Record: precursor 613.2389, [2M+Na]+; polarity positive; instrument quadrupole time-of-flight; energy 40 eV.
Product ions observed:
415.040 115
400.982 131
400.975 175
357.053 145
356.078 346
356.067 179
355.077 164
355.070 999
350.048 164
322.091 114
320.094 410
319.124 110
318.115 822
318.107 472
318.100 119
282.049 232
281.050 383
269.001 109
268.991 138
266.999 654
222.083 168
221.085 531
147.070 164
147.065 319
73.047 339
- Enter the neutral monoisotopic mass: 295.1242
- Formula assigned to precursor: C30H42N2NaO6S2+
- Anyone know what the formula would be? C15H21NO3S
- Anyone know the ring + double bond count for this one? 6
- Contained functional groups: carboxylic acid; amide; piperidine; thiophene
- Write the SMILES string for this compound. O=C(O)CCC1CCCN(C(=O)CCc2ccsc2)C1
